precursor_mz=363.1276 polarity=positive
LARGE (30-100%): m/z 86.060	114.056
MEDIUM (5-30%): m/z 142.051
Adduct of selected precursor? [M+H]+
Q: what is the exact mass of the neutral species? 362.1202
Which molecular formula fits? C14H17F3N4O4
Label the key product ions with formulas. 114.056 C5H8NO2+, 86.060 C4H8NO+
Q: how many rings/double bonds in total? 7
Present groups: amide; lactam; morpholine; pyrrolidine; trifluoromethyl
Deduced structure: Cc1noc(C2(C(F)(F)F)CCN(C(=O)CN3CCOCC3=O)C2)n1
Instrument: Bruker timsTOF Pro 2
CE: 40 eV
CCS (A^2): 174.1
